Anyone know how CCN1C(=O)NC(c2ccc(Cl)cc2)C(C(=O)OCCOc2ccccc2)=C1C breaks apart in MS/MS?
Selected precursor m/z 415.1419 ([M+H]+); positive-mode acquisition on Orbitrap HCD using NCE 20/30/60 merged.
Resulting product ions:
415.1418 13 C22H24ClN2O4+
372.1363 42 C21H23ClNO3+
321.1004 21 C16H18ClN2O3+
278.0948 9 C15H17ClNO2+
277.0741 39 C14H14ClN2O2+
234.0683 44 C13H13ClNO+
166.0056 100 C8H5ClNO+
163.0310 8 C10H8Cl+
139.0060 8
138.9944 12
138.0105 10 C7H5ClN+
121.0648 12 C8H9O+
119.0856 10
93.0697 8 C7H9+
70.0650 63
42.0337 25 C2H4N+
